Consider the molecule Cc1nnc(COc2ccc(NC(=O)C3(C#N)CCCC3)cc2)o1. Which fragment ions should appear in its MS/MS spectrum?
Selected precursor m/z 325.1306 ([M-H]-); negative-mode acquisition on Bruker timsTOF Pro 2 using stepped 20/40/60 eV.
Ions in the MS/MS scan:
• 78.035|7.8% C5H4N-
• 106.030|9.9% C6H4NO-
• 134.025|100.0% C7H4NO2-
• 228.090|56.2% C13H12N2O2-
Ion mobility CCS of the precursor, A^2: 185.7
